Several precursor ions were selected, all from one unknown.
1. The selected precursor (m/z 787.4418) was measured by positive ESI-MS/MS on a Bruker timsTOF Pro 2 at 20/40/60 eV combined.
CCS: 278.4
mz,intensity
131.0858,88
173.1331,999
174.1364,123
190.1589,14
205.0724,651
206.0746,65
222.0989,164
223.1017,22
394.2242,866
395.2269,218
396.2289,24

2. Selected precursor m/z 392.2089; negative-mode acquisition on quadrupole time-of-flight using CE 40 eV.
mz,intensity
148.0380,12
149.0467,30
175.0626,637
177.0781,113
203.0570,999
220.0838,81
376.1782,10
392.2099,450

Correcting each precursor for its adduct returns 393.2173 from 787.4418 as [2M+H]+; 393.2162 from 392.2089 as [M-H]-.
1. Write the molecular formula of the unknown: C22H27N5O2
2. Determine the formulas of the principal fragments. from the [2M+H]+ precursor, 394.2242 C22H28N5O2+; 222.0989 C9H12N5O2+; 205.0724 C9H9N4O2+; 173.1331 C13H17+; 131.0858 C10H11+
3. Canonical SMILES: CC(C)c1ccc2c(c1)C(NC(=O)CCc1nc3c(cnn3C)c(=O)[nH]1)CCC2
